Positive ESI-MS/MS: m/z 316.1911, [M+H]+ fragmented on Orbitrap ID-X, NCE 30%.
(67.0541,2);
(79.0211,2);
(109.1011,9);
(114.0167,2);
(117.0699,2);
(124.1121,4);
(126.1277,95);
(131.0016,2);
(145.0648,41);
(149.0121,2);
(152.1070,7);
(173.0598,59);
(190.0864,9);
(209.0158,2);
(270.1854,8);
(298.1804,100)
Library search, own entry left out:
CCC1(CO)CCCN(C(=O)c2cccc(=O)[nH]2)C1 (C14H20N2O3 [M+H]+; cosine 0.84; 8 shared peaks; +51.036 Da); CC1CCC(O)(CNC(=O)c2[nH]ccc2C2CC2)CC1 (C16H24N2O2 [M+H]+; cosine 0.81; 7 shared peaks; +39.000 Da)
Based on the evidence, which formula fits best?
C19H25NO3
Q: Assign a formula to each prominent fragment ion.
298.1804 C19H24NO2+; 270.1854 C18H24NO+; 190.0864 C11H12NO2+; 173.0598 C11H9O2+; 152.1070 C9H14NO+; 145.0648 C10H9O+; 126.1277 C8H16N+; 109.1011 C8H13+
List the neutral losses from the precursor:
H2O (water) to 298.1804; CH2O2 (formic acid (or H2O + CO)) to 270.1854
Functional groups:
carboxylic acid; amide; benzene ring; pyrrolidine
Enter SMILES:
O=C(O)C(CC(=O)N1CC2CCCCC2C1)Cc1ccccc1
Annotated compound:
Mitiglinide
